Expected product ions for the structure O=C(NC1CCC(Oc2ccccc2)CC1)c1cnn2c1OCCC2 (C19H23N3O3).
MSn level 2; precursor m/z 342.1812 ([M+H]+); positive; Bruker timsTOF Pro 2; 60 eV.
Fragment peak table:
| m/z | rel. int. | ion |
|---|---|---|
| 123.020 | 100 | C5H3N2O2+ |
| 151.051 | 25 | C7H7N2O2+ |
| 81.070 | 20 | C6H9+ |
| 111.020 | 20 | C4H3N2O2+ |
| 79.055 | 18 | C6H7+ |
| 77.039 | 10 | C6H5+ |
| 97.041 | 6 | C4H5N2O+ |
| 107.050 | 4 | C7H7O+ |
| 125.072 | 4 | C6H9N2O+ |
| 168.077 | 3 | C7H10N3O2+ |
| 95.050 | 2 | C6H7O+ |
